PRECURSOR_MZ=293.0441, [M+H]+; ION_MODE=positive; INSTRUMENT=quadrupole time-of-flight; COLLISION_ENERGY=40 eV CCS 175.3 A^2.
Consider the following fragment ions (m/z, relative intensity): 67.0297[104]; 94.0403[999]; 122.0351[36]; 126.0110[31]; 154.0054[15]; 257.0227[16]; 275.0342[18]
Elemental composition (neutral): C12H9ClN4O3
Give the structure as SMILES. Nc1nccnc1C(=O)Nc1cc(Cl)cc(C(=O)O)c1
